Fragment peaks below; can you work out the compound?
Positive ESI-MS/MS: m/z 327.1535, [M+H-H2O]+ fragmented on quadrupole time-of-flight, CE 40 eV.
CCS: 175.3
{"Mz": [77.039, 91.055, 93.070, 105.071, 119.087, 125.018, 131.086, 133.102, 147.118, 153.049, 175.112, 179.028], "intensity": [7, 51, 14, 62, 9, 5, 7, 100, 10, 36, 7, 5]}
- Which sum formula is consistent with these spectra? C19H24N2O2S
- SMILES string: CCc1cc(C#N)c(NC(=O)CC23CC4CC(CC(O)(C4)C2)C3)s1
- What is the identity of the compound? N-(3-cyano-5-ethylthiophen-2-yl)-2-(3-hydroxyadamantan-1-yl)acetamide
